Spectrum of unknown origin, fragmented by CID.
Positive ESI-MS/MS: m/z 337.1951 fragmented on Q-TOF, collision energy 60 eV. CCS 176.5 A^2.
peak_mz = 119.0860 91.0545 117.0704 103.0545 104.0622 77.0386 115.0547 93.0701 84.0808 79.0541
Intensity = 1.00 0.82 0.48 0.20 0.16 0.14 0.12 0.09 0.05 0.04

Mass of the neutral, [M+H]+ basis: 337.1951 - 1.0073 = 336.1878 Da
Accurate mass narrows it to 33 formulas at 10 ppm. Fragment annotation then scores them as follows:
C16H22F2N6 +1.3 ppm, 100%
C18H28N2O2S +2.0 ppm, 100%
C15H24N6O3 -9.4 ppm, 100%
C14H24N8S +10.0 ppm, 100%
No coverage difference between C18H28N2O2S and C16H22F2N6 was observed; formula = C18H28N2O2S (+2.0 ppm, RDBE 6).
So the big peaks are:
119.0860 C9H11+, loss of C9H18N2O2S
117.0704 C9H9+, loss of C9H20N2O2S
115.0547 C9H7+, loss of C9H22N2O2S
104.0622 C8H8+, loss of C10H21N2O2S
103.0545 C8H7+, loss of C10H22N2O2S
91.0545 C7H7+, loss of C11H22N2O2S; benzyl/tropylium
77.0386 C6H5+, loss of C12H24N2O2S; phenyl
Substructures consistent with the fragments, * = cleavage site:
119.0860 *C(C)c1ccccc1C
117.0704 *C(C)c1ccccc1C
91.0545 *c1ccccc1C
77.0386 *c1ccccc1*
Identification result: 4-{1-[1-(2-methylphenyl)ethyl]piperidin-4-yl}-1lambda6-thiomorpholine-1,1-dione (C18H28N2O2S) with SMILES Cc1ccccc1C(C)N1CCC(N2CCS(=O)(=O)CC2)CC1.
